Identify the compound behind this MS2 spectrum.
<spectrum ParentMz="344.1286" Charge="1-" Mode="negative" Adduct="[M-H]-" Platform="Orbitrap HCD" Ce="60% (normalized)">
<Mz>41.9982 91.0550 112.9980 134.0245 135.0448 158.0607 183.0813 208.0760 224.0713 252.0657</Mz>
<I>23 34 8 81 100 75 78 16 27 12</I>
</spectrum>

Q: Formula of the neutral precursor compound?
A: C22H19NO3
Q: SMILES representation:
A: Cc1cccc(C(=O)Nc2cccc(OC(=O)c3cccc(C)c3)c2)c1
Q: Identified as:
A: 3-[(3-methylbenzoyl)amino]phenyl 3-methylbenzoate
